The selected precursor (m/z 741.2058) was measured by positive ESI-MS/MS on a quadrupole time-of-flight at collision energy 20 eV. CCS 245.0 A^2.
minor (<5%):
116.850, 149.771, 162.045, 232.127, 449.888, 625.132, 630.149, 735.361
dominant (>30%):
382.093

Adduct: [2M+Na]+
Formula: C15H22ClN3O3S
Precursor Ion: C30H44Cl2N6NaO6S2+
